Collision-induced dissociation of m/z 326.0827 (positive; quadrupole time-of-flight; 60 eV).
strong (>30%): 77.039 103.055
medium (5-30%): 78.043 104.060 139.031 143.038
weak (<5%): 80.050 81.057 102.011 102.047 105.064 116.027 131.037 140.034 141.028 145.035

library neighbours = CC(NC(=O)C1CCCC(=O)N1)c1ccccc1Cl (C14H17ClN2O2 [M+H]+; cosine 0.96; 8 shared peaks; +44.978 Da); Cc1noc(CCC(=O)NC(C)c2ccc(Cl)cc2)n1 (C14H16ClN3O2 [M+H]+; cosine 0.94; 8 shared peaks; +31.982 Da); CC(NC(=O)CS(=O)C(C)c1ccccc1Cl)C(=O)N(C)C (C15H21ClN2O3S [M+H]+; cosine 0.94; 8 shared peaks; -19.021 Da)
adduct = [M+H]+
formula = C15H17Cl2N3O
precursor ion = C15H18Cl2N3O+
diagnostic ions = 77.039 = phenyl
rdbe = 8
smiles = Clc1c(C)nn(CC(=O)NC(C)c2ccccc2Cl)c1C
